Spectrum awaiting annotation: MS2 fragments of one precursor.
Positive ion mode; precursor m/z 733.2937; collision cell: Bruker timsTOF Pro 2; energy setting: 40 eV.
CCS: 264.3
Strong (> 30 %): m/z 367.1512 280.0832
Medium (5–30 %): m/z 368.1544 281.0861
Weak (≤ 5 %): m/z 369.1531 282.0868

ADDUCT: [2M+H]+
FORMULA: C18H18N6O3
SMILES: Cc1ccc(NC(=O)c2nc3ncccn3n2)cc1C(=O)N1CCOCC1
NAME: N-[4-methyl-3-(morpholine-4-carbonyl)phenyl]-[1,2,4]triazolo[1,5-a]pyrimidine-2-carboxamide
